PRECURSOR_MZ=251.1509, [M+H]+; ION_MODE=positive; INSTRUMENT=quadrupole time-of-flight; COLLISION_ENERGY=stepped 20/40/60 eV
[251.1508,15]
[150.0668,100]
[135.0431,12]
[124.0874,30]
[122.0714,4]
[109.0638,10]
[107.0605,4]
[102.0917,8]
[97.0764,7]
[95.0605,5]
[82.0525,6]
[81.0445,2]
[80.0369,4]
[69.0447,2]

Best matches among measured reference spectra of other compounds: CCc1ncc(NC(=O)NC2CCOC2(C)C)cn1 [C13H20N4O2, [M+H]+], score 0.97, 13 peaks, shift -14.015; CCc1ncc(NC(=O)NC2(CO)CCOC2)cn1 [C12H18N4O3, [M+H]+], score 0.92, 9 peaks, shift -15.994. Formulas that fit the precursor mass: C9H19FN4O3 (-2.0 ppm), C12H18N4O2 (+2.6 ppm), C11H23ClN2O2 (-4.7 ppm), C7H19ClN8 (+6.0 ppm); 7 CHNOPSFCl formulas within 10 ppm. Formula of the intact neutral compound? C12H18N4O2. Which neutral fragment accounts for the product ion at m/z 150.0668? C5H11NO. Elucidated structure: CCc1ncc(NC(=O)NC2(CO)CCC2)cn1. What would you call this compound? 1-(2-ethylpyrimidin-5-yl)-3-[1-(hydroxymethyl)cyclobutyl]urea.
